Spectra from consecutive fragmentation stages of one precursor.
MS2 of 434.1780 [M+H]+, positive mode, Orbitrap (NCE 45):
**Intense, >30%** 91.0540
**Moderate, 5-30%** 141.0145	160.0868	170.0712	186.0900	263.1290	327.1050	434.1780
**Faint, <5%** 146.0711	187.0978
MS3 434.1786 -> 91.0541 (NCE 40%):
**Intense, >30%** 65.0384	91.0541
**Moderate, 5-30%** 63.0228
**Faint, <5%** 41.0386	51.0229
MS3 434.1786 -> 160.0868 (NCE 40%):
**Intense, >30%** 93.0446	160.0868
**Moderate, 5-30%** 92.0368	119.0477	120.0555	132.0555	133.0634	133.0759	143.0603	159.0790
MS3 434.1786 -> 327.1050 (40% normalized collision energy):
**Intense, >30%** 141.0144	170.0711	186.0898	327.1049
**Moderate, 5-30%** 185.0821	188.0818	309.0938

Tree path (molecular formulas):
C24H22F2N5O+ -(C17H15F2N5O)-> C7H7+
C24H22F2N5O+ -(C15H12F2N2O)-> C9H10N3+
C24H22F2N5O+ -(C7H9N)-> C17H13F2N4O+
Q: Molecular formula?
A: C24H21F2N5O
Q: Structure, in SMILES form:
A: O=C(c1cc(F)ccc1F)N1CCC2(C1)Nc1cccnc1N=C2NCc1ccccc1
